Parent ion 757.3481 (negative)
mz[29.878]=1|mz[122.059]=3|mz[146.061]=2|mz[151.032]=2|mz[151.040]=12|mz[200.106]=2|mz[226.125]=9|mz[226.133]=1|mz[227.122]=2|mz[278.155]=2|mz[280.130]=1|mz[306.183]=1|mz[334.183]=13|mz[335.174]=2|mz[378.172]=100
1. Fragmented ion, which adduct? [2M-H]-
2. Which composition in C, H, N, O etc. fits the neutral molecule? C23H25NO4
3. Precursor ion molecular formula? C46H49N2O8-
4. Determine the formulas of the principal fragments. 378.172 C23H24NO4-, 334.183 C22H24NO2-, 226.125 C15H16NO-, 151.040 C8H7O3-
5. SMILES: O=C(Nc1cccc(COCCc2ccccc2)c1)C1CC2(C1)CC2C(=O)O
6. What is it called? 5-({3-[(2-phenylethoxy)methyl]phenyl}carbamoyl)spiro[2.3]hexane-1-carboxylic acid
7. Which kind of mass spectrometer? Bruker timsTOF Pro 2
8. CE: 20/40/60 eV combined
9. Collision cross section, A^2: 276.6
